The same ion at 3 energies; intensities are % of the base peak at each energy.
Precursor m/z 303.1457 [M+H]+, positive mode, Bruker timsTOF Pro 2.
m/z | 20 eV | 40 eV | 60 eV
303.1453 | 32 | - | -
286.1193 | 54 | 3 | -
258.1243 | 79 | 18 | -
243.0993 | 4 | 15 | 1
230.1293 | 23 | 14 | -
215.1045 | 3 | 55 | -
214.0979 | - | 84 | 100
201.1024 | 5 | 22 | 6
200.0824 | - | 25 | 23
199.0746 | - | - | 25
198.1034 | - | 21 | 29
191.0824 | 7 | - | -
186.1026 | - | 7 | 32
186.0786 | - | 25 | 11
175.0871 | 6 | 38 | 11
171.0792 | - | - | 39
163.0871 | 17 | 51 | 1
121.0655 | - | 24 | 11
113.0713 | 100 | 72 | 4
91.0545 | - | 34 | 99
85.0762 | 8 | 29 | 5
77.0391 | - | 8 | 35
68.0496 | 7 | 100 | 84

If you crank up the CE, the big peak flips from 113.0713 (C5H9N2O+) to 214.0979 (C12H12N3O+).
1. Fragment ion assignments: 286.1193 C15H16N3O3+, 258.1243 C14H16N3O2+, 230.1293 C13H16N3O+, 214.0979 C12H12N3O+, 200.0824 C11H10N3O+, 198.1034 C12H12N3+, 186.1026 C11H12N3+, 186.0786 C11H10N2O+
2. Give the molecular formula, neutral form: C15H18N4O3
3. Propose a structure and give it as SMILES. COc1cc(-c2noc(CNC3(C(N)=O)CC3)n2)ccc1C
4. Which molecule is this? 1-({[3-(3-methoxy-4-methylphenyl)-1,2,4-oxadiazol-5-yl]methyl}amino)cyclopropane-1-carboxamide
